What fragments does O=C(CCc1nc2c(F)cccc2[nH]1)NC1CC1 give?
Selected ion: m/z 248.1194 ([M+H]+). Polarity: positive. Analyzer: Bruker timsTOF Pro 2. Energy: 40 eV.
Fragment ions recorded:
191.0622:23[C10H8FN2O+] 163.0672:52[C9H8FN2+] 149.0514:100[C8H6FN2+] 143.0608:6[C9H7N2+] 137.0513:4[C7H6FN2+] 129.0452:4[C8H5N2+] 122.0405:3 110.0404:8 83.0291:2
